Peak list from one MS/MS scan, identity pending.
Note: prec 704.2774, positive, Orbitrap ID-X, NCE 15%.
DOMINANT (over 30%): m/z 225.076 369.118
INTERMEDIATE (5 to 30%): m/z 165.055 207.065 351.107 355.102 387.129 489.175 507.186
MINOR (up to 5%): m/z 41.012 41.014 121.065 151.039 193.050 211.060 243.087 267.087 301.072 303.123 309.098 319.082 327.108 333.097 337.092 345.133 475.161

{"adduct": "[M+NH4]+", "neutral_mass": "686.2422", "precursor_ion": "C31H46NO17+", "formula": "C31H42O17", "rdbe": "11", "np_class": "Terpenoids > Monoterpenoids > Secoiridoid monoterpenoids", "groups": "ester; phenol; alcohol; methoxy; glycoside; benzene ring", "name": "Nuezhenide", "smiles": "CC=C1C(OC2OC(CO)C(O)C(O)C2O)OC=C(C(=O)OC)C1CC(=O)OCC1OC(OCCc2ccc(O)cc2)C(O)C(O)C1O", "reported_from": "Ligustrum lucidum, Ligustrum japonicum, among others"}
